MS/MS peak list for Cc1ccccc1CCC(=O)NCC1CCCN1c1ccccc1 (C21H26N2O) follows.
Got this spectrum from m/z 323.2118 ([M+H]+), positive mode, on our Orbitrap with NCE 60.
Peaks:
large [>30%]: 106.065 [C7H8N+] 160.112 [C11H14N+]
medium [5-30%]: 84.080 [C5H10N+] 91.054 [C7H7+] 105.070 [C8H9+] 119.085 [C9H11+] 132.081 [C9H10N+] 158.096 [C11H12N+]
